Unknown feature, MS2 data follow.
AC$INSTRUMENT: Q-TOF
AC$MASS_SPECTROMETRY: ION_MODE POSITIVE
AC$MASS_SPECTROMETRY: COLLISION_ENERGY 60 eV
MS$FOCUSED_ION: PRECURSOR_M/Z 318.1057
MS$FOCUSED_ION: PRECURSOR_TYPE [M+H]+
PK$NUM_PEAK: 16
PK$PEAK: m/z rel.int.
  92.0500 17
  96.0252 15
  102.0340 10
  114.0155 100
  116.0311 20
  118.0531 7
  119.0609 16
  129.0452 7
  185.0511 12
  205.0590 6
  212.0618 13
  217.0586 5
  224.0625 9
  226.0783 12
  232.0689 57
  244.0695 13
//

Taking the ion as [M+H]+, the neutral mass is 318.1057 - 1.0073 = 317.0984 Da.
10 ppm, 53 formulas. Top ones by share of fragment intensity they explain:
C11H19N5O2S2 +1.3 ppm, 91%
C7H15F3N7O2P +2.3 ppm, 92%
C16H13F2N3O2 +2.7 ppm, 100%
Going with C16H13F2N3O2 here - most fragments fit it, +2.7 ppm off, RDBE 11.
Working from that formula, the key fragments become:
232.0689 C12H8F2N3+, loss of C4H6O2
119.0609 C7H7N2+, loss of C9H7F2NO2
116.0311 C5H4F2N+, loss of C11H10N2O2
114.0155 C5H2F2N+, loss of C11H12N2O2
92.0500 C6H6N+, loss of C10H8F2N2O2
The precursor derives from 5-(3,5-difluoropyridine-2-carbonyl)-3-methyl-2,3,4,5-tetrahydro-1H-1,5-benzodiazepin-2-one (C16H13F2N3O2), SMILES c1nc(C(=O)N2CC(C)C(=O)Nc3ccccc32)c(F)cc1F.
